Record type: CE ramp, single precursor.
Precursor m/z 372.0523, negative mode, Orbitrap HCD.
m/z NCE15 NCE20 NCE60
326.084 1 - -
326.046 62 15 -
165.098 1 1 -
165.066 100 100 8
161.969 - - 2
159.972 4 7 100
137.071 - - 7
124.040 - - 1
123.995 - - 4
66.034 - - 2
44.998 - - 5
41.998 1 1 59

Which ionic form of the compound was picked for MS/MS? [M+HCOO]-. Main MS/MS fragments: 326.046 C14H14Cl2N3O2-, 41.998 CNO-. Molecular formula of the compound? C14H15Cl2N3O2. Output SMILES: Cn1cccc1C(O)CNC(=O)Nc1ccc(Cl)c(Cl)c1.
